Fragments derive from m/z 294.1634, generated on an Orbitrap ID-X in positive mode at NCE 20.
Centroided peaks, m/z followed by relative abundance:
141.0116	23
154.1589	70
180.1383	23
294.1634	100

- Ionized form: [M+H]+
- Calculate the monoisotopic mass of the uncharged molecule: 293.1562
- Molecular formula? C15H23N3OS
- Substructures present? urea, piperidine, thiazole
- Identify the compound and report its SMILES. Cc1csc(NC(=O)N2CCCC3(CCCCC3)C2)n1
